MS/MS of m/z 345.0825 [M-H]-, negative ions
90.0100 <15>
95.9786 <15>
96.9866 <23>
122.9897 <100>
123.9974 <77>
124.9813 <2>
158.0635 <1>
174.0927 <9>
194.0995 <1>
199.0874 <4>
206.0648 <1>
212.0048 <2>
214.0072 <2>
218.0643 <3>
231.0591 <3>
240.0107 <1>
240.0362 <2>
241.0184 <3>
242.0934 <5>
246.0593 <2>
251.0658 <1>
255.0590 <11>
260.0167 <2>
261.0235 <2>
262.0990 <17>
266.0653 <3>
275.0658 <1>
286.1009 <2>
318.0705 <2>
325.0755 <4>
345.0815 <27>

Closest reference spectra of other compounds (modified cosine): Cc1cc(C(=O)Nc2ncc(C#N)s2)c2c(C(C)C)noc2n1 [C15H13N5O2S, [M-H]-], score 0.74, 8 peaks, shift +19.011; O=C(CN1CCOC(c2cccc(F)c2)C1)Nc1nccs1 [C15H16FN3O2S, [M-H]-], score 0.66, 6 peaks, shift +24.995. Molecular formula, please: C16H15FN4O2S. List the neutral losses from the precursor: FH (hydrogen fluoride) to 325.0755. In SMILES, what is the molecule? CC(C)CC(=O)Nc1ccc(C(=O)Nc2ncc(C#N)s2)cc1F. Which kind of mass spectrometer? Bruker timsTOF Pro 2. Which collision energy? 40 eV. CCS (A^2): 186.2.
